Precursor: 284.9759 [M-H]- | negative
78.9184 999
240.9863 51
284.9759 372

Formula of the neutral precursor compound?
C11H11BrO4
Which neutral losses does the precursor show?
CO2 (carbon dioxide) to 240.9863
Hallmark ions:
78.9184 = bromide
Resolved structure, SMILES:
c1cccc(Br)c1C(CC(=O)O)CC(=O)O
Name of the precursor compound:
3-(2-bromophenyl)pentanedioic acid
Instrument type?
Orbitrap ID-X, MSn scans merged into one pseudo-MS2
Collision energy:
stepped or merged NCE 20/30/40/60
